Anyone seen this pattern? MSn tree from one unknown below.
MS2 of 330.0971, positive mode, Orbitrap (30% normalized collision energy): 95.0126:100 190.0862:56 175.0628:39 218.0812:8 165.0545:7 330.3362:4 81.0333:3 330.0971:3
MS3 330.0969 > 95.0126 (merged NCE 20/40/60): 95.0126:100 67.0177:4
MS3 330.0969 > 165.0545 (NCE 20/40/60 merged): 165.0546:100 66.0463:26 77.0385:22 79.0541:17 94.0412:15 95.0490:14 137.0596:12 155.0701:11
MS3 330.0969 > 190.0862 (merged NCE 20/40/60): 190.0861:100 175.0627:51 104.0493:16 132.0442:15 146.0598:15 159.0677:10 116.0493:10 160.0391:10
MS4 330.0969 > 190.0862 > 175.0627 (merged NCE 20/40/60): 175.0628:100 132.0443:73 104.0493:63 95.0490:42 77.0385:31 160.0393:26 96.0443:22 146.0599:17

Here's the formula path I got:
C17H16NO6+ -(C12H13NO4)-> C5H3O2+
C17H16NO6+ -(C6H4O4)-> C11H12NO2+ -(CH3)-> C10H9NO2+
adduct: [M+H]+
formula: C17H15NO6
smiles: COc1ccc(-c2cc(COC(=O)c3ccco3)no2)cc1OC
